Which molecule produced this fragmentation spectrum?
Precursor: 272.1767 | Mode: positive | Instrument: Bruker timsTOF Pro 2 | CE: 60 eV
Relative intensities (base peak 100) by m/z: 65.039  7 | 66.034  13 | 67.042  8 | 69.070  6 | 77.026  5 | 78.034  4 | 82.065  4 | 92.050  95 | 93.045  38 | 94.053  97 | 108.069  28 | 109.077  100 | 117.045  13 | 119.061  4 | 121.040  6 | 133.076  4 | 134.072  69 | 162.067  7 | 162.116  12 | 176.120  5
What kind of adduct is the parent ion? [M+H]+. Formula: C16H21N3O. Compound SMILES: O=C(c1ccnc(NC2CCCC2)c1)N1CC2CC1C2.
